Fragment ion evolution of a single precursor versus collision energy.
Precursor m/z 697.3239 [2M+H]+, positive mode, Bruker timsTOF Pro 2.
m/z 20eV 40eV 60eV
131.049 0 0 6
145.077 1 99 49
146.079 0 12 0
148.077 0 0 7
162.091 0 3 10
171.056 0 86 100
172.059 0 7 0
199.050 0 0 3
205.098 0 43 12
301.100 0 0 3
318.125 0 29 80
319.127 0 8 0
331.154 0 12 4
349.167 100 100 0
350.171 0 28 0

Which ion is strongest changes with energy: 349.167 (C20H21N4O2+) at the low end, 171.056 (C10H7N2O+) at the high end.
FORMULA	C20H20N4O2
SMILES	CNC(=O)c1cccc(CCNC(=O)c2c[nH]nc2-c2ccccc2)c1
NAME	N-{2-[3-(methylcarbamoyl)phenyl]ethyl}-3-phenyl-1H-pyrazole-4-carboxamide
